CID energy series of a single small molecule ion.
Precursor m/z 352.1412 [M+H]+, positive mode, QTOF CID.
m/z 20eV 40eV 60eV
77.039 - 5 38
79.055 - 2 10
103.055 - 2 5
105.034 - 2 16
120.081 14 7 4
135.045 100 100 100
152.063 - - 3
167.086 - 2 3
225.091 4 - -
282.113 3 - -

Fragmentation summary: 135.045 C8H7O2+; 120.081 C8H10N+; 105.034 C7H5O+; 79.055 C6H7+; 77.039 C6H5+
Empirical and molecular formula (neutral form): C18H17N5O3
Structure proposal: O=C(NCc1ccc2c(c1)OCO2)C(Cc1ccccc1)n1cnnn1
What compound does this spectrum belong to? N-[(1,3-dioxaindan-5-yl)methyl]-3-phenyl-2-(1H-1,2,3,4-tetrazol-1-yl)propanamide
